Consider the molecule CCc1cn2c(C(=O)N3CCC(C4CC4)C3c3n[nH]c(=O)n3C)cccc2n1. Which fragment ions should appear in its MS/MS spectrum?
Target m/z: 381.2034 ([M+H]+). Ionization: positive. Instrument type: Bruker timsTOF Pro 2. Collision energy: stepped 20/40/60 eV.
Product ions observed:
strong (>30%): 381.2041
medium (5-30%): 145.0764 146.0840 147.0914 173.0713 202.0980
weak (<5%): 131.0608 132.0685
Collision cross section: 189.4
